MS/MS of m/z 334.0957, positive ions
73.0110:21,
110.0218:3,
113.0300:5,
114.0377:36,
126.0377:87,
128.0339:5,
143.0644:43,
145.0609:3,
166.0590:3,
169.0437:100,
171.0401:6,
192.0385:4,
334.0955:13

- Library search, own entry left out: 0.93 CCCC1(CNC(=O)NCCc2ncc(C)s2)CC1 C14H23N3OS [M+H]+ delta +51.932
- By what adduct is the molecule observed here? [M+H]+
- Formula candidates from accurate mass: C12H14F3N5OS (+3.9 ppm), C10H17ClN7O2P (+4.3 ppm), C10H16F4N3O3P (+5.7 ppm), C11H22ClF2N3S2 (-8.3 ppm), C11H12N9O2P (+9.8 ppm); 74 CHNOPSFCl formulas within 10 ppm
- Provide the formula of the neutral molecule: C12H14F3N5OS
- Anyone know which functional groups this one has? urea; pyrazole; thiazole; trifluoromethyl
- SMILES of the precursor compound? Cc1cnc(CCNC(=O)Nc2cnn(CC(F)(F)F)c2)s1
- Instrument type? Bruker timsTOF Pro 2
- Collision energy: stepped 20/40/60 eV
- Collision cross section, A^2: 174.3
